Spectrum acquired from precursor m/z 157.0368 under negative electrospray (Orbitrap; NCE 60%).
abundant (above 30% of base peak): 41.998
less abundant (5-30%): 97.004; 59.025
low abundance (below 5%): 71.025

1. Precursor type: [M-H]-
2. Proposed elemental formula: C4H6N4O3
3. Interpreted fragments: 97.004 C3HN2O2-; 59.025 CH3N2O-; 41.998 CNO-
4. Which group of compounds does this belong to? Azoles / Imidazoles
5. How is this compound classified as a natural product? Alkaloids > Pseudoalkaloids
6. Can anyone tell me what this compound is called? allantoin
7. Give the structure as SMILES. NC(=O)NC1NC(=O)NC1=O
8. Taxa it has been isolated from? Aristolochia mollissima, Aristolochia kaempferi, Solanum lycopersicum, Rhinacanthus nasutus and others
